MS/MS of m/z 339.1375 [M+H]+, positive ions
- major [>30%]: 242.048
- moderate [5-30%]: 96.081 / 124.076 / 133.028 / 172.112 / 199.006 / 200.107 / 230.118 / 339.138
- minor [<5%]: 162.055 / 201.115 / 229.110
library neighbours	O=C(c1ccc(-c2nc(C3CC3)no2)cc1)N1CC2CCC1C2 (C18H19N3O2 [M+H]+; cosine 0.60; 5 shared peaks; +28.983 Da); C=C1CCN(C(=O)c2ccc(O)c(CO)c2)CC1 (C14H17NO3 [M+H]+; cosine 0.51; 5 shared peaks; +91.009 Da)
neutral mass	338.1300
candidate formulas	C16H22N2O4S (+0.6 ppm), C11H20ClF5N4 (+1.7 ppm), C16H20ClFN4O (-2.2 ppm); 34 CHNOPSFCl formulas within 5 ppm
formula	C16H22N2O4S
fragments	242.048 C10H12NO4S+; 230.118 C14H16NO2+; 199.006 C8H7O4S+; 133.028 C8H5O2+; 124.076 C7H10NO+
groups	amide; methoxy; sulfonamide; benzene ring
smiles	C1CN(C(=O)c2ccc(OC)c(S(=O)(=O)N(C)C)c2)CCC1=C
instrument	Orbitrap ID-X
collision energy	NCE 30%
